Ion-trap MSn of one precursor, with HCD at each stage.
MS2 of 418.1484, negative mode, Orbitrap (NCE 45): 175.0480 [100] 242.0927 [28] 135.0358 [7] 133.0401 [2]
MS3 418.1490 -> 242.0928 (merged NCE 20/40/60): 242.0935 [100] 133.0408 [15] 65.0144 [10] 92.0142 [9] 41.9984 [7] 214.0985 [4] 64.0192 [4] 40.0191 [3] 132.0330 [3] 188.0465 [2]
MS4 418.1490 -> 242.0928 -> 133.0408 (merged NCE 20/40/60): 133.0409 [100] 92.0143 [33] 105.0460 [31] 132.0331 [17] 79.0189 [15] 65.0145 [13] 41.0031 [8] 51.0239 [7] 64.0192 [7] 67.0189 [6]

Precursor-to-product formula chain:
C20H19F3N5O2- -(C7H7F3N2)-> C13H12N3O2- -(C6H7NO)-> C7H5N2O-
Question: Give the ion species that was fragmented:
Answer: [M-H]-
Question: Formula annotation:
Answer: C20H20F3N5O2
Question: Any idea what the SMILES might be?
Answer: CN(c1ncccc1C(F)(F)F)C1CCCN(C(=O)c2cc(-c3ccco3)[nH]n2)C1
